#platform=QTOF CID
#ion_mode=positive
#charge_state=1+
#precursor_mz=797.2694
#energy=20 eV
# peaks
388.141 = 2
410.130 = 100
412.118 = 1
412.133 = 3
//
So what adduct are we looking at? [2M+Na]+
Empirical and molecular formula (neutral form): C20H19F2N3O3
What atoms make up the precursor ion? C40H38F4N6NaO6+
